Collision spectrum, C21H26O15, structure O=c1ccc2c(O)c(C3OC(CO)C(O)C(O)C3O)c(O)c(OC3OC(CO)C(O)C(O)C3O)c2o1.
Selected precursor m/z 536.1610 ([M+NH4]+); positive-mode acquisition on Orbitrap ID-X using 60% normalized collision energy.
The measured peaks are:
          Product m/z    relative abundance            annotation
-----------------------------------------------------------------
               85.028                     5               C4H5O2+
              173.024                     6              C10H5O3+
              191.034                    12              C10H7O4+
              195.029                    12               C9H7O5+
              201.018                    14              C11H5O4+
              207.029                    81              C10H7O5+
              219.029                    13              C11H7O5+
              221.045                     7              C11H9O5+
              233.045                    10              C12H9O5+
              237.040                   100              C11H9O6+
              247.060                    23
              261.039                    29              C13H9O6+
              273.040                    10              C14H9O6+
              275.056                     8             C14H11O6+
              291.051                     6             C14H11O7+
              303.050                     9             C15H11O7+
